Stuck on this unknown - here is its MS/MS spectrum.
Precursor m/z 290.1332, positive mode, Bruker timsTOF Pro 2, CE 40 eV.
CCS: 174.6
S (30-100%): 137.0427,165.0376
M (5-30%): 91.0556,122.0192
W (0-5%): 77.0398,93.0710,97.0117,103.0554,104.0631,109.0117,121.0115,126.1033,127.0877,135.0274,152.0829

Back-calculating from [M+H]+, 290.1332 - 1.0073 yields a neutral mass of 289.1259 Da.
Accurate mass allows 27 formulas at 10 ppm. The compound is C15H19N3OS (+3.6 ppm, 8 rings plus double bonds).
Subformula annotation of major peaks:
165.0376 C9H9OS+, loss of C6H11N3
137.0427 C8H9S+, loss of C7H11N3O
122.0192 C7H6S+, loss of C8H14N3O
103.0554 C8H7+, loss of C7H13N3OS
91.0556 C7H7+, loss of C8H13N3OS
Best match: CSc1ccc(C)c(C(=O)Nc2c(C)c(C)nn2C)c1 [C15H19N3OS]
